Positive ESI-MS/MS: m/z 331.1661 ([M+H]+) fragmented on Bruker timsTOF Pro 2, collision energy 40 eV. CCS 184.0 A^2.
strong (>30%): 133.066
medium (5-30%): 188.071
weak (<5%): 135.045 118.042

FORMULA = C18H22N2O4
SMILES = c1nc(CNC2(C(=O)OC)CCCC2)oc1-c1ccc(OC)cc1
NAME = methyl 1-({[5-(4-methoxyphenyl)-1,3-oxazol-2-yl]methyl}amino)cyclopentane-1-carboxylate
